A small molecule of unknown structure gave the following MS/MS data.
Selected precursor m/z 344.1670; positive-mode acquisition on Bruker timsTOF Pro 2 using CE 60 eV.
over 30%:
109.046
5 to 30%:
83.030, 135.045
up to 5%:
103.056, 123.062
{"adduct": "[M+H]+", "neutral_mass": "343.1584", "precursor_ion": "C20H23FNO3+", "formula": "C20H22FNO3", "rdbe": "10", "smiles": "CC(C)C(c1ccc(F)cc1)N(C)C(=O)Cc1ccc2c(c1)OCO2"}
